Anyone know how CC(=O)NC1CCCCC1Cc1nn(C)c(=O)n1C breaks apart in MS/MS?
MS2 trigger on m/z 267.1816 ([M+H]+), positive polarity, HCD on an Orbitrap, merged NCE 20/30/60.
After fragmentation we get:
69.0444 16
79.0539 3
81.0695 16
126.0658 61
155.1176 5
208.1444 100
225.1712 6
267.1816 57
